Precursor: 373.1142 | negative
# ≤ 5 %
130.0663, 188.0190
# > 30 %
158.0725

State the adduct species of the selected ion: [M-H]-. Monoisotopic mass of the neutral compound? 374.1213. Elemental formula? C18H19FN4O2S. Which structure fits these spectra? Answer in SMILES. Cc1cc(F)ccc1S(=O)(=O)NCCn1nc(-c2cccnc2)cc1C. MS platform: Orbitrap ID-X. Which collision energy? NCE 60.
